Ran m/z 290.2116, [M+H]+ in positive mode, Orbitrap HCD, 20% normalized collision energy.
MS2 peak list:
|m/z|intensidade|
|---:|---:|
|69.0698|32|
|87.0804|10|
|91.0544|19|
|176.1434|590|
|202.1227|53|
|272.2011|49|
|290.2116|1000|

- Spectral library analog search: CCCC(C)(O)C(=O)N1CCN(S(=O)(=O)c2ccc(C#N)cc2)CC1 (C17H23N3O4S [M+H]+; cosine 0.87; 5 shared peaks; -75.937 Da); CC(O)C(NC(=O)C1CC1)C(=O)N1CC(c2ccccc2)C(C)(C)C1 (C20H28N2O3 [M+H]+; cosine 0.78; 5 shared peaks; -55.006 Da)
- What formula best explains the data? C18H27NO2
- Assign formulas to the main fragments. 272.2011 C18H26NO+; 202.1227 C13H16NO+; 176.1434 C12H18N+; 69.0698 C5H9+
- Moieties: amide, alcohol, benzene ring, piperidine
- Candidate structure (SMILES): CC(C)C(O)CC(=O)N1CCC(Cc2ccccc2)CC1
